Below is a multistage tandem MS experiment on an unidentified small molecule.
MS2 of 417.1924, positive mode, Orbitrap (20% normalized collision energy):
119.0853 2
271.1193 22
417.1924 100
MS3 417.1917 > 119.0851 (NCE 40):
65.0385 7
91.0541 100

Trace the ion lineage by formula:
C24H25N4O3+ -(C15H14N4O3)-> C9H11+
adduct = [M+H]+
formula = C24H24N4O3
smiles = CCC(C(=O)Nc1cc(-c2cn3nc(OC)ccc3n2)ccc1OC)c1ccccc1
